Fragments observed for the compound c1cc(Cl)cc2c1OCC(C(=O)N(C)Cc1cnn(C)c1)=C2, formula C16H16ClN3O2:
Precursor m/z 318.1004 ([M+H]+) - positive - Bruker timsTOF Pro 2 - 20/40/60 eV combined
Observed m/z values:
95.0606 (100)(C5H7N2+) 102.0466 (2)(C8H6+) 109.0399 (3) 124.0873 (4)(C6H10N3+) 132.0573 (3) 149.0156 (5)(C9H6Cl+)
165.0109 (8)(C9H6ClO+) 193.0055 (21)(C10H6ClO2+) 221.0485 (2) 275.0584 (9) 318.1003 (17)(C16H17ClN3O2+)
CCS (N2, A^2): 185.6
